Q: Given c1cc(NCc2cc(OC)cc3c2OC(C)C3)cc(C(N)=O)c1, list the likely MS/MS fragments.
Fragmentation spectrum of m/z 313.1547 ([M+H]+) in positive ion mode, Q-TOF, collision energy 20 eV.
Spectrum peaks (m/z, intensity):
296.129 : 1000; 149.072 : 851; 177.091 : 641; 264.103 : 161; 236.107 : 48; 255.090 : 38; 281.105 : 36; 268.134 : 25
